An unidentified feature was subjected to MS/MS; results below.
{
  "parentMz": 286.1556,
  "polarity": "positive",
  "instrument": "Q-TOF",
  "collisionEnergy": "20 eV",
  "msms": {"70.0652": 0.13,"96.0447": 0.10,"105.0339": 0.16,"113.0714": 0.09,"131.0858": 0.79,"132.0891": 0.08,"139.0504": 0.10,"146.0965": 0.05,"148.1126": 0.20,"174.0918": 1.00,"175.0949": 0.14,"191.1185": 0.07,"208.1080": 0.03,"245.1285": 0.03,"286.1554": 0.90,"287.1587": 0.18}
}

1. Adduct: [M+H]+
2. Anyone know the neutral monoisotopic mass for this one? 285.1477
3. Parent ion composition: C16H20N3O2+
4. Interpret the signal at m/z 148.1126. C10H14N+
5. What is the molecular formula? C16H19N3O2
6. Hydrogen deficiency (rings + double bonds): 9
7. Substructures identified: urea, benzene ring, pyrrolidine
8. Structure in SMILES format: c1(C)cc(CNC(=O)N2CCCC2c2ccccc2)on1
